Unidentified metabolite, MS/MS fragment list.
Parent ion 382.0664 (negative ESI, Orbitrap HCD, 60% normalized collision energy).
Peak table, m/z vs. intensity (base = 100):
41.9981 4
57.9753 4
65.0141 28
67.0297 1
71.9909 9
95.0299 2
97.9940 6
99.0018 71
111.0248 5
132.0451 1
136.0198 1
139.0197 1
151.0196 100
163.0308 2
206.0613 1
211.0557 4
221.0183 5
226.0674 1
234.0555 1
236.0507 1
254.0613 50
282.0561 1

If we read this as [M-H]-, the neutral should be 382.0664 + 1.0073 = 383.0737 Da.
83 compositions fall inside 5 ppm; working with C19H14FN3O3S (-0.8 ppm; RDBE 14).
Candidate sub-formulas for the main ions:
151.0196 C8H4FO2-, loss of C11H9N3OS
111.0248 C6H4FO-, loss of C13H9N3O2S
99.0018 C3H3N2S-, loss of C16H10FNO3
97.9940 C3H2N2S-, loss of C16H11FNO3
41.9981 CNO-, loss of C18H13FN2O2S; cyanate
Interpreted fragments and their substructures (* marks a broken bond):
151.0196 *C(=O)C(*)c1cc(F)ccc1O
111.0248 *c1cc(F)ccc1O
99.0018 *Nc1nccs1
97.9940 *Nc1nccs1
Match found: C19H14FN3O3S / O=C(Nc1nccs1)C(c1cc(F)ccc1O)N1Cc2ccccc2C1=O
Identify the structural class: Isoindoles and derivatives / Isoindolines
